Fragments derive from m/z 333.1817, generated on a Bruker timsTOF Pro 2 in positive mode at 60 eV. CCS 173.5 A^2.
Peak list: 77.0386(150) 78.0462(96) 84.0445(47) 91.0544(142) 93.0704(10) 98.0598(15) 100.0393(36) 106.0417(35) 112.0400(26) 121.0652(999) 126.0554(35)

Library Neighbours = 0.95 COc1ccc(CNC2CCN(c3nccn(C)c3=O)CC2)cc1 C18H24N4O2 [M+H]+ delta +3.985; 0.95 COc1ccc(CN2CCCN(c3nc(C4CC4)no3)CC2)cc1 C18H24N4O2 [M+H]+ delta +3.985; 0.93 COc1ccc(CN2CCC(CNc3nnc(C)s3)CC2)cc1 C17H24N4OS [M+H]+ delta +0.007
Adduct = [M+H]+
Formula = C18H24N2O4
Precursor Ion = C18H25N2O4+
Fragments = 121.0652 C8H9O+; 91.0544 C7H7+; 84.0445 C4H6NO+; 78.0462 C6H6+; 77.0386 C6H5+
Name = 3-(2,5-dioxopyrrolidin-1-yl)-N-[4-(4-methoxyphenyl)butan-2-yl]propanamide
Smiles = COc1ccc(CCC(C)NC(=O)CCN2C(=O)CCC2=O)cc1
